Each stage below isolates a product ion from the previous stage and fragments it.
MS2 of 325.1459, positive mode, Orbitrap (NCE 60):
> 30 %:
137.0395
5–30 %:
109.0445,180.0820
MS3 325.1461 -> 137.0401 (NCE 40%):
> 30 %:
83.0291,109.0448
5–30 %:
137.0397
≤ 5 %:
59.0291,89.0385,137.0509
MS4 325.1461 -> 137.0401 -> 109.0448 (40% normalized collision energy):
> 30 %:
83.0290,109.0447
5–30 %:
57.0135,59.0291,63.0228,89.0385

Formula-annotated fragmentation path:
C18H18FN4O+ -(C10H12N4)-> C8H6FO+ -(CO)-> C7H6F+
Adduct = [M+H]+
Formula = C18H17FN4O
Smiles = Cc1cccc(C(=O)NCCn2cc(-c3ccccc3)nn2)c1F
